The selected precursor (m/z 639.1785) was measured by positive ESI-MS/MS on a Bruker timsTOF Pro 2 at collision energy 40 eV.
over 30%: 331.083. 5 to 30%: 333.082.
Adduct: [2M+Na]+
Formula: C13H16N4O3S
Fragments: 331.083 C13H16N4NaO3S+
Rdbe: 8
